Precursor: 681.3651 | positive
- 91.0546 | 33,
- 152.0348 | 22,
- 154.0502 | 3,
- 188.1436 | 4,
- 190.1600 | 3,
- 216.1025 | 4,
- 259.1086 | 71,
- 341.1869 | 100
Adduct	[2M+H]+
Neutral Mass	340.1787
Formula	C20H24N2O3
Fragments	341.1869 C20H25N2O3+, 259.1086 C14H15N2O3+, 91.0546 C7H7+
Diagnostic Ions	91.0546 = benzyl/tropylium
Rdbe	10
Groups	amide; methoxy; benzene ring; pyridine
Smiles	c1ccccc1CN(C(=O)c1c[nH]c(=O)cc1OC)C1CCCCC1
Instrument	Bruker timsTOF Pro 2
Collision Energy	60 eV
Ccs	265.4
